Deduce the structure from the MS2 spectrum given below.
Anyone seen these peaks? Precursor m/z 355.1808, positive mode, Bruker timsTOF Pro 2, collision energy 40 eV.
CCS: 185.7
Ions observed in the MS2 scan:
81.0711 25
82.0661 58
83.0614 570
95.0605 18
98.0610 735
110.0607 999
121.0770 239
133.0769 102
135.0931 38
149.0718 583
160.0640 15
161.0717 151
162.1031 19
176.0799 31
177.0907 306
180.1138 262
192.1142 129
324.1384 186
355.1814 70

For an [M+H]+ ion, the uncharged species has mass 355.1808 - 1.0073 = 354.1735 Da.
Formula: C16H26N4O3S, +2.7 ppm, RDBE 6 (one of 49 candidates at 10 ppm).
Going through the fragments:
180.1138 C9H14N3O+, loss of C7H13NO2S
149.0718 C8H9N2O+, loss of C8H18N2O2S
110.0607 C6H8NO+, loss of C10H19N3O2S
98.0610 C5H8NO+, loss of C11H19N3O2S
83.0614 C4H7N2+, loss of C12H20N2O3S
Taken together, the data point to CN1C(=O)CC(CNS(=O)(=O)CC2CCCC2)C1c1nccn1C (C16H26N4O3S).
